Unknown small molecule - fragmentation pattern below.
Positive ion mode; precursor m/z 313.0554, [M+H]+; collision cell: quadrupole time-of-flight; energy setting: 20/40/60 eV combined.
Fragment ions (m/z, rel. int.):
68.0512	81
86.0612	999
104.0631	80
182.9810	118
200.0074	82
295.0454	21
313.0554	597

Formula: C13H17BrN2O2
Smiles: c1cc(CCNC(=O)C2CC(O)CN2)ccc1Br
